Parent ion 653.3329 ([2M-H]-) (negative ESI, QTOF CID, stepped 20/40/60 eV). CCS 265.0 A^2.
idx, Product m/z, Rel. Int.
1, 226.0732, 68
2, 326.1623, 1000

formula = C17H21N5O2
fragments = 326.1623 C17H20N5O2-; 226.0732 C11H8N5O-
rdbe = 10
smiles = c12cnn(-c3ccccc3)c1nc(NCC(CO)C(C)C)[nH]c2=O
